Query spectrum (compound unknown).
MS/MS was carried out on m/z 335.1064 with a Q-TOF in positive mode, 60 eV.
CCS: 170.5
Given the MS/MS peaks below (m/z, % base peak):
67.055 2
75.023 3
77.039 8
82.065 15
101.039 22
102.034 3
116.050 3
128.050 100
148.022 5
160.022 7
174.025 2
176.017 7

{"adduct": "[M+H]+", "fragments": "128.050 C9H6N+; 82.065 C5H8N+; 77.039 C6H5+", "diagnostic_ions": "77.039 = phenyl", "formula": "C16H18N2O4S", "rdbe": "9", "name": "methyl 1-(quinoline-8-sulfonamido)cyclopentane-1-carboxylate", "smiles": "COC(=O)C1(NS(=O)(=O)c2cccc3cccnc23)CCCC1"}
